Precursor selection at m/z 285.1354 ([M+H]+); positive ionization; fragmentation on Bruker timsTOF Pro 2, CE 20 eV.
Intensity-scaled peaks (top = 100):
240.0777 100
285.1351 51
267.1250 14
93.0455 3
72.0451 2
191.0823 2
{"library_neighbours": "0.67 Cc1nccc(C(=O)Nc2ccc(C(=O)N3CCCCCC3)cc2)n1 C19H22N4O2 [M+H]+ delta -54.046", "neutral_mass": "284.1273", "candidate_formulas": "C8H16N10S (+0.4 ppm), C15H16N4O2 (+2.8 ppm), C12H20ClF3N2 (+5.0 ppm), C12H20N4O2S (-9.1 ppm); 26 CHNOPSFCl formulas within 10 ppm", "formula": "C15H16N4O2", "smiles": "Cc1nccc(C(=O)Nc2cccc(C(=O)N(C)C)c2)n1"}
